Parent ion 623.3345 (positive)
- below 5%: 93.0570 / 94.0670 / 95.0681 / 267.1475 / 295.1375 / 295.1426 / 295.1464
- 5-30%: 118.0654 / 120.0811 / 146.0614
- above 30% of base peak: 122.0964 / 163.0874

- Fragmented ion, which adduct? [2M+H]+
- What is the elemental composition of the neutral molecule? C18H21N3O2
- What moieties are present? amide, aniline nitrogen, benzene ring
- Tentative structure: c1cccc(N(CC)C(=O)CNc2cccc(C(N)=O)c2C)c1
- MS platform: Bruker timsTOF Pro 2
- Which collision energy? 60 eV
- Collision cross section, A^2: 253.2
